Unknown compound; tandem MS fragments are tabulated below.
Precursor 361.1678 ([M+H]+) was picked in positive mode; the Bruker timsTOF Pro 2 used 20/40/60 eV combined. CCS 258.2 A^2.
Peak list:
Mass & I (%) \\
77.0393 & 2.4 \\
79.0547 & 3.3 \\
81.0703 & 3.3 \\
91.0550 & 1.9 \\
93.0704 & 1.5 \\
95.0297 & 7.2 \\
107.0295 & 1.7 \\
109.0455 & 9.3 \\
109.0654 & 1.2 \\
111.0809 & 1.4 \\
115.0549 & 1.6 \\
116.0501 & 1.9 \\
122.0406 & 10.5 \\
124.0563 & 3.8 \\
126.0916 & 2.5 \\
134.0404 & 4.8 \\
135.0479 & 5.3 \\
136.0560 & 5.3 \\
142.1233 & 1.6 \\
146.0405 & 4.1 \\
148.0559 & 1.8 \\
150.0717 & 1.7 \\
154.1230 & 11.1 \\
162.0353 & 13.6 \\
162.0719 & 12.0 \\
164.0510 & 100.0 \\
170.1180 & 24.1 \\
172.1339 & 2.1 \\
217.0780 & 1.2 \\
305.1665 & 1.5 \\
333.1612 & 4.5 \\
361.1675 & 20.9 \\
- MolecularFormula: C18H21FN4O3
- Structural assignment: O=C(c1cn(-c2ccc(F)cc2)nn1)N1CCOCC2(CCOCC2)C1
